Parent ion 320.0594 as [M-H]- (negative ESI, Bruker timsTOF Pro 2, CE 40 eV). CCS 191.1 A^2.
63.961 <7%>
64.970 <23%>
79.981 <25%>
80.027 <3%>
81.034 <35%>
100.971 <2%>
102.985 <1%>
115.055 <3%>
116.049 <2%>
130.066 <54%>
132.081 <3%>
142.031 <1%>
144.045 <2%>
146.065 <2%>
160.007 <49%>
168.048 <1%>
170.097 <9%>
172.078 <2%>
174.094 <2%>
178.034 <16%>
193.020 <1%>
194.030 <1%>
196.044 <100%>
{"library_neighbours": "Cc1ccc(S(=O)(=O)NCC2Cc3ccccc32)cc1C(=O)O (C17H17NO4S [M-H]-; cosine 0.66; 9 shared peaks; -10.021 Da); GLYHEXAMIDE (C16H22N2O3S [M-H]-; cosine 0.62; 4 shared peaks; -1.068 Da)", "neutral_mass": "321.0671", "formula": "C15H15NO5S", "fragments": "196.044 C9H10NO2S-; 160.007 C5H6NO3S-; 130.066 C9H8N-", "groups": "carboxylic acid, sulfonamide, benzene ring, furan", "smiles": "c1cccc2c1C(NS(=O)(=O)c1cc(C(=O)O)oc1C)CC2"}
